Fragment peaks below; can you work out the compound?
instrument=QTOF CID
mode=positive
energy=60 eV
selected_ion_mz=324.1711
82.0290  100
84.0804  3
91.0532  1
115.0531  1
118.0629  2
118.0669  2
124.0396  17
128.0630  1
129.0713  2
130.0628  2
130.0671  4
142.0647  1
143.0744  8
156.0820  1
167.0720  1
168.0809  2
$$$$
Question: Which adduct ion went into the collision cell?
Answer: [M+H]+
Question: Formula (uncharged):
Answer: C19H21N3O2
Question: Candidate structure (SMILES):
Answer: C1CN(C(=O)c2c(C)noc2C)CCC1c1c[nH]c2ccccc12
Question: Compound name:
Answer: 3-[1-(3,5-dimethyl-1,2-oxazole-4-carbonyl)piperidin-4-yl]-1H-indole
